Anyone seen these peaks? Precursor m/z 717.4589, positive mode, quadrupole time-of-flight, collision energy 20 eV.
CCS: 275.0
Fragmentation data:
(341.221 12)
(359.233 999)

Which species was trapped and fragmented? [2M+H]+
Best-fit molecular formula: C21H30N2O3
Major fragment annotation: 359.233 C21H31N2O3+
Give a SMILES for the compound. O=C(NCC1(CCO)CCCCC1)c1cccc(CN2CCCC2=O)c1
